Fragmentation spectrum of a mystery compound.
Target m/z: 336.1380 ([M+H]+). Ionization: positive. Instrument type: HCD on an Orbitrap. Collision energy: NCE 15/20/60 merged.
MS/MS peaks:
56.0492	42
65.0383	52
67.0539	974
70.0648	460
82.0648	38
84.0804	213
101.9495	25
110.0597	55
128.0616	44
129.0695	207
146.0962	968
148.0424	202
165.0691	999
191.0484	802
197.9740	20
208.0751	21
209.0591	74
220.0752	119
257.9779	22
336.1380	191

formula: C16H21N3O3S
groups: sulfonamide, urea, benzene ring, pyrrolidine
smiles: NS(=O)(=O)CC1CCCN1C(=O)NC1C2Cc3ccccc3C21
